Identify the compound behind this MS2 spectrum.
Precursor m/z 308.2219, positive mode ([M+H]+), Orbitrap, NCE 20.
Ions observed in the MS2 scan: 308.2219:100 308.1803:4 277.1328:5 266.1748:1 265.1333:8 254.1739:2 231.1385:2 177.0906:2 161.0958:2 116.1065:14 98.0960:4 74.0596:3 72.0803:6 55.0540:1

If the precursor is [M+H]+, then M = 308.2219 - 1.0073 = 307.2146 Da.
Got 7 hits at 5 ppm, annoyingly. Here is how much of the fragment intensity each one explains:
C18H29NO3 -0.4 ppm, 71%
C13H30ClN5O +2.4 ppm, 71%
C11H29N7OS -2.6 ppm, 68%
C12H30N5O2P +3.0 ppm, 66%
C11H26FN7O2 +4.6 ppm, 60%
Rather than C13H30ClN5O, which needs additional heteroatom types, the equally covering C18H29NO3 is selected (-0.4 ppm, RDBE 5).
Peak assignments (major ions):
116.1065 C6H14NO+, loss of C12H16O2
98.0960 C6H12N+, loss of C12H18O3
72.0803 C4H10N+, loss of C14H20O3
Which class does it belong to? Phenols / Tyrosols and derivatives
Answer: Levobetaxolol; C18H29NO3; CC(C)NCC(O)COc1ccc(CCOCC2CC2)cc1
